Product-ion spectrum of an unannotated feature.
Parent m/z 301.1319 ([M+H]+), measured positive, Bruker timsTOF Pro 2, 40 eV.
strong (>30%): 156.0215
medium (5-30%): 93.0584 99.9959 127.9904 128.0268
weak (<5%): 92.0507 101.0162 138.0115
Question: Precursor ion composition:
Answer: C14H22ClN2O3+
Question: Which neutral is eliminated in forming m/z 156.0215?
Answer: C7H15NO2
Question: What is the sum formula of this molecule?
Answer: C14H21ClN2O3
Question: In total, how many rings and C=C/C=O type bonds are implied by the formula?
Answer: 5
Question: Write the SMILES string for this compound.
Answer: CCn1cc(Cl)cc1C(=O)N(CC(=O)O)CC(C)(C)C
